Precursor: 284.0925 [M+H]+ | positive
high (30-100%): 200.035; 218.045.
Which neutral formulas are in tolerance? C13H14FNO5 (-1.3 ppm), C16H13NO4 (+2.7 ppm), C8H14F5NO4 (+3.3 ppm), C11H19F2NOS2 (-8.4 ppm); 33 CHNOPSFCl formulas within 10 ppm
Assigned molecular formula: C16H13NO4
Composition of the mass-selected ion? C16H14NO4+
Anyone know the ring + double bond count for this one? 11
In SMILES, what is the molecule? O=C(O)c1cccc(N2C(=O)C3C4C=CC(C4)C3C2=O)c1
MS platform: Bruker timsTOF Pro 2
Collision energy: 20 eV
Collision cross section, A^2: 163.3
